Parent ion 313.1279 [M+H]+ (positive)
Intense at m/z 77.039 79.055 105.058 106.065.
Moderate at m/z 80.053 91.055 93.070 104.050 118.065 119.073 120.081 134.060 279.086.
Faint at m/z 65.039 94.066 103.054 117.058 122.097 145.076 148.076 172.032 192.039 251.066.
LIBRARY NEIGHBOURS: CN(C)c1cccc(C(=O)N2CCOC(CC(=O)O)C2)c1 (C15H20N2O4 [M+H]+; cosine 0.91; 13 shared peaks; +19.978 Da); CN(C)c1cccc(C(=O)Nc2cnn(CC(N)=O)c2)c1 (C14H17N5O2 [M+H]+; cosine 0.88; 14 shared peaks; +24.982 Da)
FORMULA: C14H15F3N4O
SMILES: CN(C)c1cccc(C(=O)Nc2cc(C(F)(F)F)n(C)n2)c1
INSTRUMENT: Bruker timsTOF Pro 2
COLLISION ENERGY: 60 eV
CCS: 181.4
